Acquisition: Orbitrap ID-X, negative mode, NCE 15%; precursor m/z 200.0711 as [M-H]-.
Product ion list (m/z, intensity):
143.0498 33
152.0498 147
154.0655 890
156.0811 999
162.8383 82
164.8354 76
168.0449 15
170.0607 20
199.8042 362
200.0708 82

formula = C12H11NO2
smiles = N#CC1(C(=O)O)CCc2ccccc2C1
